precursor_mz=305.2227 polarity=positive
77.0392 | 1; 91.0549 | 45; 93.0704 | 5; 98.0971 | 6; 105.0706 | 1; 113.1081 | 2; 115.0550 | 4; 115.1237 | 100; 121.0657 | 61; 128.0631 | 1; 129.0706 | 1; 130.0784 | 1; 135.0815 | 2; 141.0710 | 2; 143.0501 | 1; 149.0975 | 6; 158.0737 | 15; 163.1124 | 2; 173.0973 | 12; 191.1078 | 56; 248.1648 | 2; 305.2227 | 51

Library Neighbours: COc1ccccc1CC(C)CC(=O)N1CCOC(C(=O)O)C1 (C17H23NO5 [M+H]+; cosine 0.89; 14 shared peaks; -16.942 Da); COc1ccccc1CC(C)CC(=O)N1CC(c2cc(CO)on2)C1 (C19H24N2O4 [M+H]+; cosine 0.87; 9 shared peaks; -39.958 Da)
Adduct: [M+H]+
Formula: C18H28N2O2
Diagnostic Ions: 91.0549 = benzyl/tropylium
Smiles: COc1ccccc1CC(C)CC(=O)N1CC(C)NC(C)C1
Instrument: Bruker timsTOF Pro 2
Collision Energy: stepped 20/40/60 eV
Ccs: 174.2
